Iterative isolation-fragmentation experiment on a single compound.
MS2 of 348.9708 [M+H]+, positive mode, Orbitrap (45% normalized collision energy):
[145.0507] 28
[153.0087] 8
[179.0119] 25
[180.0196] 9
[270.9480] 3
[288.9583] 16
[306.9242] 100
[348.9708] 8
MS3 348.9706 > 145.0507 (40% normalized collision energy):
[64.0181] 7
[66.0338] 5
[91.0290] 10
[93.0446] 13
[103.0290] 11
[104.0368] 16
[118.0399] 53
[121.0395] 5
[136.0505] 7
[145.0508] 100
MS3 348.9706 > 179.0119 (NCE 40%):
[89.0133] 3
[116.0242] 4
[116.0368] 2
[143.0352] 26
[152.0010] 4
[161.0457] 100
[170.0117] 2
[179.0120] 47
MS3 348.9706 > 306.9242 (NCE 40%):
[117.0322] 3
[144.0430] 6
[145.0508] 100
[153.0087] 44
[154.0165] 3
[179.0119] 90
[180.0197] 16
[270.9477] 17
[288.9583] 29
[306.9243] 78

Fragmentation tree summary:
C10H11ClIN4+ -(C3H6ClI)-> C7H5N4+
C10H11ClIN4+ -(C3H7I)-> C7H4ClN4+
C10H11ClIN4+ -(C3H6)-> C7H5ClIN4+
- Determine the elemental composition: C10H10ClIN4
- Structure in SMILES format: n1(C(C)C)cc(-c2ccnc(Cl)n2)c(I)n1
